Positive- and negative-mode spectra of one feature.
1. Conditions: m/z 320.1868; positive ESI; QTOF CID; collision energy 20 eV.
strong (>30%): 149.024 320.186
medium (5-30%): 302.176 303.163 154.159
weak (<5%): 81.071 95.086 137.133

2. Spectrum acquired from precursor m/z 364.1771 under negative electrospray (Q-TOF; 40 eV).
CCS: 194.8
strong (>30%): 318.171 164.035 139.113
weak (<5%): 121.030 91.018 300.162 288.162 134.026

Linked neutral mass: 319.1795 from 320.1868 as [M+H]+, 319.1789 from 364.1771 as [M+HCOO]-
{"formula": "C18H25NO4", "fragments": "from the [M+H]+ precursor, 303.163 C18H23O4+; 302.176 C18H24NO3+; 154.159 C10H20N+; 149.024 C8H5O3+", "smiles": "C(C1CCCCC1)C(CO)CNC(=O)c1ccc2c(c1)OCO2"}
